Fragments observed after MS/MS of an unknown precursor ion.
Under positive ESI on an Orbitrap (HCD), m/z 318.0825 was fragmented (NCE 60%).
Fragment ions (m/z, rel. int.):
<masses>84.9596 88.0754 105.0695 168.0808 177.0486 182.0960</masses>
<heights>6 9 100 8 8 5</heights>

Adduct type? [M+H]+. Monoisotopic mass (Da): 317.0756. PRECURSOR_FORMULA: C13H20NO4S2+. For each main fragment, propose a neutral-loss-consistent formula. 105.0695 C8H9+. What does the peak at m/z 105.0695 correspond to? C8H9+. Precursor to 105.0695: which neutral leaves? C5H11NO4S2. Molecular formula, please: C13H19NO4S2. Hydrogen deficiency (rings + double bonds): 5. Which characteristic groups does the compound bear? sulfonamide, benzene ring, pyrrolidine. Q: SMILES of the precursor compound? Cc1cccc(CS(=O)(=O)N2CCC(S(C)(=O)=O)C2)c1. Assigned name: 1-((3-methylbenzyl)sulfonyl)-3-(methylsulfonyl)pyrrolidine.
